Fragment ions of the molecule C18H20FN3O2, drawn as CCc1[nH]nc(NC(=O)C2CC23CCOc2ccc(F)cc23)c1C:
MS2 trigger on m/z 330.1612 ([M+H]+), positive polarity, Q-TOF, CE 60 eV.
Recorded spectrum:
98.072(0.30) (C4H8N3+) | 101.039(0.13) | 109.045(0.58) (C7H6F+) | 115.055(0.15) (C9H7+) | 125.040(0.08) (C7H6FO+) | 126.103(0.58) (C6H12N3+)
127.055(0.13) (C10H7+) | 128.063(0.23) | 129.070(0.21) (C10H9+) | 133.045(0.60) (C9H6F+) | 135.060(0.10) (C9H8F+) | 146.053(0.09) (C10H7F+)
149.040(1.00) (C9H6FO+) | 159.061(0.27) (C11H8F+) | 162.048(0.82) | 186.048(0.08)
